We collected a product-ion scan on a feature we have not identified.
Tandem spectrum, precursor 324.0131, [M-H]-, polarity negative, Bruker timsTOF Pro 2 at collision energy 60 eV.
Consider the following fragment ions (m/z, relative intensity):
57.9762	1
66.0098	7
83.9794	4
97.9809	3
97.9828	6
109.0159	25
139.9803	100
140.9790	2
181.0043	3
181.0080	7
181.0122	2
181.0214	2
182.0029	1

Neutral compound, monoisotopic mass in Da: 325.0200
Which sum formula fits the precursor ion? C12H8ClFN5OS-
Deduce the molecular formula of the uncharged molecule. C12H9ClFN5OS
Double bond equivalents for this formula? 10
Which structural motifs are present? thioether; benzene ring; aryl fluoride; aryl chloride
Enter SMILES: Cc1nn2c(SCc3cc(Cl)ccc3F)nnc2nc1O
